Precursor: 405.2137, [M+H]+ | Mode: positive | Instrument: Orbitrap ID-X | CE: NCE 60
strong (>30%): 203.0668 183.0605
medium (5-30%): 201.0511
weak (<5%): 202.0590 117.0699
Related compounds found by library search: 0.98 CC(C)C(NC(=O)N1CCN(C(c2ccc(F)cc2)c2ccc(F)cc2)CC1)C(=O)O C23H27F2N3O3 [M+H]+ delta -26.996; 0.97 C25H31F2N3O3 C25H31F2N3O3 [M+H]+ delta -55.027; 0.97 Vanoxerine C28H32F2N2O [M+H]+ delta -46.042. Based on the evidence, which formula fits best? C26H26F2N2. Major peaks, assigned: 203.0668 C13H9F2+, 201.0511 C13H7F2+, 183.0605 C13H8F+. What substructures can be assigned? tertiary amine; benzene ring; piperazine; aryl fluoride. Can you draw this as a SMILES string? C1CN(CC=Cc2ccccc2)CCN1C(c1ccc(F)cc1)c1ccc(F)cc1. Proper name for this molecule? flunarizine.
